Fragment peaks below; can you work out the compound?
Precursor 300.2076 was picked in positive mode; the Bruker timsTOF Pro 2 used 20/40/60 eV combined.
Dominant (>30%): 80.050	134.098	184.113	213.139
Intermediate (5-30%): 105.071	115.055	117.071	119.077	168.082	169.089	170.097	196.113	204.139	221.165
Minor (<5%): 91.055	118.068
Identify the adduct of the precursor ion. [M+H]+. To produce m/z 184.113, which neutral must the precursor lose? C5H12N2O. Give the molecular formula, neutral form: C18H25N3O. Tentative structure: Cc1ccc(C(CNCc2cc[nH]c2)N2CCOCC2)cc1.
